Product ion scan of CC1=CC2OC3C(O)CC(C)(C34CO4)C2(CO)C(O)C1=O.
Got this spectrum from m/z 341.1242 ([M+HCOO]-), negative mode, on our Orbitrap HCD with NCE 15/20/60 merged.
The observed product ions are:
peak_list = [(44.9978, 100), (265.1069, 11, "C14H17O5-"), (295.1173, 6, "C15H19O6-"), (341.1221, 15)]
